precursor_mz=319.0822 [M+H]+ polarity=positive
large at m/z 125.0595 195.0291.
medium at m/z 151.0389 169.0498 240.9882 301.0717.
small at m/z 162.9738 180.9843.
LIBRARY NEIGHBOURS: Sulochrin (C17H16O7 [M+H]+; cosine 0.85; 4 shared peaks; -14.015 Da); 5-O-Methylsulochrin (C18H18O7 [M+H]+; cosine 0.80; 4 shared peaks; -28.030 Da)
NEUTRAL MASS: 318.0740
CANDIDATE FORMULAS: C16H14O7 (+3.1 ppm), C17H13ClF2N2 (+4.4 ppm), C14H11FN4O4 (-4.7 ppm); 41 CHNOPSFCl formulas within 5 ppm
FORMULA: C16H14O7
NP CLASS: Polyketides > Aromatic polyketides > Benzophenones
SMILES: c1c(O)cc(O)c(C(=O)c2c(O)cc(C)cc2O)c1C(=O)OC
NAME: methyl 2-(2,6-dihydroxy-4-methylbenzoyl)-3,5-dihydroxybenzoate
INSTRUMENT: Orbitrap ID-X
COLLISION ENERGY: 15% (normalized)
